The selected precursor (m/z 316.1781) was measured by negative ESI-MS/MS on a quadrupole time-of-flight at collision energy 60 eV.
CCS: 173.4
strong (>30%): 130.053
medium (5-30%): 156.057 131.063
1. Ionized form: [M-H]-
2. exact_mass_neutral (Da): 317.1852
3. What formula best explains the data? C16H23N5O2
4. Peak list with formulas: 156.057 C9H6N3-; 131.063 C8H7N2-; 130.053 C8H6N2-
5. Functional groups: amide, tertiary amine, benzene ring, morpholine, pyrazole
6. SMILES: CN(CC(N)=O)CC1CN(Cc2ccc3cn[nH]c3c2)CCO1
